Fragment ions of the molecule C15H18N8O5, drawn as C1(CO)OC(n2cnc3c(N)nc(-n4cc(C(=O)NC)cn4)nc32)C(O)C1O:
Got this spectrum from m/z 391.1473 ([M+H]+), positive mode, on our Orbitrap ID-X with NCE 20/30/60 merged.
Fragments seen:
- 57.033, 3% <C3H5O+>
- 82.029, 4%
- 134.046, 10% <C5H4N5+>
- 135.030, 3%
- 152.056, 7%
- 161.057, 3%
- 185.057, 2% <C8H5N6+>
- 200.068, 2% <C8H6N7+>
- 201.052, 6%
- 202.083, 12% <C8H8N7+>
- 211.036, 3% <C9H3N6O+>
- 228.062, 24% <C9H6N7O+>
- 242.078, 2% <C10H8N7O+>
- 259.105, 100% <C10H11N8O+>
- 391.148, 7% <C15H19N8O5+>
